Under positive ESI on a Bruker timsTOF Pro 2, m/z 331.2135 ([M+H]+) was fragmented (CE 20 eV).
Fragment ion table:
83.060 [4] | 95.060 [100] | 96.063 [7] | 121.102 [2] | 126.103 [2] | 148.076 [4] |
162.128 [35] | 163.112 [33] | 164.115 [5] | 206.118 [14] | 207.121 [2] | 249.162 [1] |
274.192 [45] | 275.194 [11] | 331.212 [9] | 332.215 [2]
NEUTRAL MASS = 330.2056
PRECURSOR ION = C18H27N4O2+
FRAGMENTS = 206.118 C12H16NO2+; 163.112 C11H15O+; 162.128 C11H16N+; 148.076 C9H10NO+; 95.060 C5H7N2+; 83.060 C4H7N2+
FORMULA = C18H26N4O2
SMILES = Cc1cc2c(o1)CC(C)(C)CC2NC(=O)N(C)Cc1cnn(C)c1
